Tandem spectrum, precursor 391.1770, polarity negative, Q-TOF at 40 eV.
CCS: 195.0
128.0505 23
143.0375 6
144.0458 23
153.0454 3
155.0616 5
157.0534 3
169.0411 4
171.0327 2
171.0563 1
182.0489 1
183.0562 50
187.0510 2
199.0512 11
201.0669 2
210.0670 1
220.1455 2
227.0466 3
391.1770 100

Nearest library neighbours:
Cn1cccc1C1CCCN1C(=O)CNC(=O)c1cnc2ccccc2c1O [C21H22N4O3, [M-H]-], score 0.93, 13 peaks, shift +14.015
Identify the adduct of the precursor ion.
[M-H]-
Formula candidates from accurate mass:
C22H24N4O3 (-1.4 ppm), C13H26FN8O3P (-1.7 ppm), C15H21FN10O2 (+2.5 ppm), C12H27F3N6O3S (+6.5 ppm); 90 CHNOPSFCl formulas within 10 ppm
Best-fit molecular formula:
C22H24N4O3
Annotate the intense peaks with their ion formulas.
199.0512 C11H7N2O2-, 183.0562 C11H7N2O-, 155.0616 C10H7N2-, 144.0458 C9H6NO-, 128.0505 C9H6N-
Canonical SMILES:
Cn1cccc1C1CCCCN1C(=O)CNC(=O)c1cnc2ccccc2c1O
